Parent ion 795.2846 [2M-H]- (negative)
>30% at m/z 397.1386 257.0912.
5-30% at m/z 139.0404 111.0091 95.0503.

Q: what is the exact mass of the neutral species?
398.1453
Give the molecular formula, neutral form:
C19H21F3N2O4
Proposed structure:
O=C(CC1(C(=O)O)CCC1)N1CCN(C(=O)c2ccc(C(F)(F)F)cc2)CC1
Which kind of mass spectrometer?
Bruker timsTOF Pro 2
Collision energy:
60 eV
CCS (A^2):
264.0
